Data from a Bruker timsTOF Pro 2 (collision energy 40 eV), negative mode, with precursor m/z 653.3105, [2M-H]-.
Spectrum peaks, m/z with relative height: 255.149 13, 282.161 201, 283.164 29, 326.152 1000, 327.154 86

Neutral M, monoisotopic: 327.1583. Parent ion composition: C36H41N6O6-. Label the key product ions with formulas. 326.152 C18H20N3O3-, 282.161 C17H20N3O-. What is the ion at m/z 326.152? C18H20N3O3-. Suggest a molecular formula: C18H21N3O3. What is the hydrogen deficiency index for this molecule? 10. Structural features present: carboxylic acid, amide, benzene ring, pyrazole. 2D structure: CC(C)(C)n1cc(C(=O)N2Cc3ccccc3CC2C(=O)O)cn1.
